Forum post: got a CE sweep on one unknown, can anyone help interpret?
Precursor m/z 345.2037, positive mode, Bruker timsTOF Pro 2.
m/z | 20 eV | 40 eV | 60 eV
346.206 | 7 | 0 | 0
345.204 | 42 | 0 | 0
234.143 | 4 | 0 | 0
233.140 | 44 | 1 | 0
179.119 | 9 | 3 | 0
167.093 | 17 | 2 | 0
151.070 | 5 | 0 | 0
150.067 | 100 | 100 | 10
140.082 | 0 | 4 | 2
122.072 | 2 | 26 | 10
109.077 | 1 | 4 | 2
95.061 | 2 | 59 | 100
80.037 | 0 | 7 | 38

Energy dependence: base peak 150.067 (C7H8N3O+) at low CE -> 95.061 (C5H7N2+) at high CE.
{"adduct": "[M+H]+", "formula": "C17H24N6O2", "smiles": "CC(C)c1nc(C2(NC(=O)c3cnc(N(C)C)cn3)CCCC2)no1"}
